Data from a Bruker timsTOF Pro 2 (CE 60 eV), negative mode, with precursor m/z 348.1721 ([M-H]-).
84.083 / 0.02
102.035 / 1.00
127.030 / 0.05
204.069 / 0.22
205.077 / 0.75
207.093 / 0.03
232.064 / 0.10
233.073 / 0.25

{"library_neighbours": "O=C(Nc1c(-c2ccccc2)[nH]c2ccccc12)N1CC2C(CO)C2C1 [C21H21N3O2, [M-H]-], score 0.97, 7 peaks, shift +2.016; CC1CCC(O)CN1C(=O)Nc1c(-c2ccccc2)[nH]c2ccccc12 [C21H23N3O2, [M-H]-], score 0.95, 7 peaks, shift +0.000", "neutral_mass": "349.1790", "candidate_formulas": "C21H23N3O2 (+1.0 ppm), C9H26F2N7O3P (-2.6 ppm), C9H20F5N9 (+9.1 ppm), C11H26F3N5O2S (+9.9 ppm); 39 CHNOPSFCl formulas within 10 ppm", "formula": "C21H23N3O2", "fragments": "233.073 C15H9N2O-; 232.064 C15H8N2O-; 205.077 C14H9N2-", "smiles": "c1cccc2[nH]c(-c3ccccc3)c(NC(=O)N3CCCOC(C)C3)c12"}
